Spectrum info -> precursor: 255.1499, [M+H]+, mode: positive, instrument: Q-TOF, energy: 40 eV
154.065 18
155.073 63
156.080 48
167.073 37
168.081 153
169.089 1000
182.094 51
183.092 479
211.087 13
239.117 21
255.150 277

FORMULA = C16H18N2O
FRAGMENTS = 183.092 C12H11N2+; 169.089 C12H11N+; 168.081 C12H10N+; 167.073 C12H9N+; 156.080 C11H10N+; 155.073 C11H9N+
RDBE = 9
SMILES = CC(C)C(=O)NCc1ccc(-c2cccnc2)cc1
